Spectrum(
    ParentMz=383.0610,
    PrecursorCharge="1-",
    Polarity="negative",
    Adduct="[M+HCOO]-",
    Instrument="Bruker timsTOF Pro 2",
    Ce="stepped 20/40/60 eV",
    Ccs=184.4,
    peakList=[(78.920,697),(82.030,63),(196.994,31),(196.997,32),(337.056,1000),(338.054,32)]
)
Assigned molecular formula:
C15H19BrN2O2
Fragment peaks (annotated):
337.056 C15H18BrN2O2-; 82.030 C4H4NO-; 78.920 Br-
Please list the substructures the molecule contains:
amide; lactam; benzene ring; aryl bromide
Translate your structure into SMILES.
CC(C)(CNC(=O)C1CNC(=O)C1)c1cccc(Br)c1
